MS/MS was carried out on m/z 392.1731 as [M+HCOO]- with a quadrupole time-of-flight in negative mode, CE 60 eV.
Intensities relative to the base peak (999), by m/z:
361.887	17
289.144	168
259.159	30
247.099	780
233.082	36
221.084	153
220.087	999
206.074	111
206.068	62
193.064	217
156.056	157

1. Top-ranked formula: C20H21N5O
2. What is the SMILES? CNC(=O)C1CCCN(c2cc(C)c(C#N)c3nc4ccccc4n23)C1
